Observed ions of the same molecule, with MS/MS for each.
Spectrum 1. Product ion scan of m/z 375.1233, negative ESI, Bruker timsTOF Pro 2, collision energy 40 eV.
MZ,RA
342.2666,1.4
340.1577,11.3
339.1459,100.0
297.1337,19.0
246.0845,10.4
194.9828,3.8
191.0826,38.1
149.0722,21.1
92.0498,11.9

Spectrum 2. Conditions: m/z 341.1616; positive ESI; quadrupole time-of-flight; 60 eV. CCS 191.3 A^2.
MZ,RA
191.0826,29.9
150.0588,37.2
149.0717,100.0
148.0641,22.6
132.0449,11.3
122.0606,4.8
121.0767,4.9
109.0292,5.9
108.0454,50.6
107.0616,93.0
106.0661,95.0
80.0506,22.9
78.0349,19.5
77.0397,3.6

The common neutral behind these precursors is 340.1539 from 375.1233 as [M+Cl]-, 340.1543 from 341.1616 as [M+H]+.
Question: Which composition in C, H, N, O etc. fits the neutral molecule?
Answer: C18H20N4O3
Question: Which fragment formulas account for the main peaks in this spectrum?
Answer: from the [M+H]+ precursor, 191.0826 C10H11N2O2+, 149.0717 C8H9N2O+, 148.0641 C8H8N2O+, 106.0661 C7H8N+, 80.0506 C5H6N+
Question: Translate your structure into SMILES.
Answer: CC(=O)Nc1cc(NC(C)=O)cc(C(=O)NCCc2ccccn2)c1
